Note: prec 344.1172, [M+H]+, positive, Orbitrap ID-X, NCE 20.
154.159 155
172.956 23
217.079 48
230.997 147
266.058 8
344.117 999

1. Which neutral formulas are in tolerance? C10H16F3N5O5 (-1.3 ppm), C17H23Cl2NO2 (-1.9 ppm), C9H20ClFN7O2P (+3.1 ppm), C8H16ClF2N9O2 (+4.6 ppm); 32 CHNOPSFCl formulas within 5 ppm
2. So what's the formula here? C17H23Cl2NO2
3. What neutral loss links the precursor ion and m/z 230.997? C7H15N
4. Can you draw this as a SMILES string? O=C(OC(C)CN1C(C)CCCC1C)c1ccc(Cl)cc1Cl
5. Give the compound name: 1-(2,6-dimethylpiperidin-1-yl)propan-2-yl 2,4-dichlorobenzoate
